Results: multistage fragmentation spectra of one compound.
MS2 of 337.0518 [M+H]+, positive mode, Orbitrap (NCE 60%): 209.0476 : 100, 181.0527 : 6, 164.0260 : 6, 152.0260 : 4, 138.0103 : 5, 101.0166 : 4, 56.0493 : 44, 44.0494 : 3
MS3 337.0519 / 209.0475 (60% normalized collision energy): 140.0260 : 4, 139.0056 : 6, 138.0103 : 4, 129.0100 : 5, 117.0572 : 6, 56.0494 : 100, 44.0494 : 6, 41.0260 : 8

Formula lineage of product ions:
C14H14ClN4O2S+, minus C4H4N2OS gives C10H10ClN2O+
1. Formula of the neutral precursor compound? C14H13ClN4O2S
2. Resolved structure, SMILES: O=C(CN1CCN(c2cccc(Cl)c2)C1=O)Nc1nccs1
